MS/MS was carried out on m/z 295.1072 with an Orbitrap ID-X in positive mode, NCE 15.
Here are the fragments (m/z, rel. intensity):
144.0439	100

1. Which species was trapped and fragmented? [M+H]+
2. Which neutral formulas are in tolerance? C9H18N4O5S (+0.5 ppm), C12H15ClN6O (+1.1 ppm), C17H14N2O3 (-1.8 ppm); 19 CHNOPSFCl formulas within 5 ppm
3. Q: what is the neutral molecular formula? C17H14N2O3
4. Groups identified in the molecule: ester, amide, methoxy, benzene ring, indole
5. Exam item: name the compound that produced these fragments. Cephalandole B
6. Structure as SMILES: N(C(=O)c1c[nH]c2ccccc12)c1ccccc1C(=O)OC
